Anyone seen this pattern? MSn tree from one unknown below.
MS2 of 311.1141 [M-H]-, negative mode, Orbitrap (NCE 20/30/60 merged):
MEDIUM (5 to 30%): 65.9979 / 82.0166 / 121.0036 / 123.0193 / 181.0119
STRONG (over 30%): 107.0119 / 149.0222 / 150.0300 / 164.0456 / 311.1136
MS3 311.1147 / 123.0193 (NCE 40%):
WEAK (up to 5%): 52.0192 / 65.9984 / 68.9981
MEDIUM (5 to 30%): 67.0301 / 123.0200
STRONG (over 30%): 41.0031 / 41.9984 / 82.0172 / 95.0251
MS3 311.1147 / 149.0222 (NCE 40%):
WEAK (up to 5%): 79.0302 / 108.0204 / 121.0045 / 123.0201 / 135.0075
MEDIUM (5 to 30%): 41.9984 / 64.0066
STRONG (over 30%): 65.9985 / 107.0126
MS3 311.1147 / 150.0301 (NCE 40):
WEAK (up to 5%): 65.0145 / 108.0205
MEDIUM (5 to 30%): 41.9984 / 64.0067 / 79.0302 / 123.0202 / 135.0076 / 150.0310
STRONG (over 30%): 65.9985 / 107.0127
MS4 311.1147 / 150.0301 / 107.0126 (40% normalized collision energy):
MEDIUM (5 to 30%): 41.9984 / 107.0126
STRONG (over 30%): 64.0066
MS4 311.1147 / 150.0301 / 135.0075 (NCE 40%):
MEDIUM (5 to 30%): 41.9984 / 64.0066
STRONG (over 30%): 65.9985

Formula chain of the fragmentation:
C16H15N4O3-, minus C10H12NO gives C6H3N3O2-
C16H15N4O3-, minus C10H11NO gives C6H4N3O2-, minus C2H3O gives C4HN3O-
C16H15N4O3-, minus C10H11NO gives C6H4N3O2-, minus CH3 gives C5HN3O2-
Q: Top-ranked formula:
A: C16H16N4O3
Q: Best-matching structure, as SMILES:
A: c12c(C)noc1ncn(CC(=O)Nc1ccc(CC)cc1)c2=O
Q: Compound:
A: N-(4-ETHYLPHENYL)-2-{3-METHYL-4-OXO-4H,5H-[1,2]OXAZOLO[5,4-D]PYRIMIDIN-5-YL}ACETAMIDE
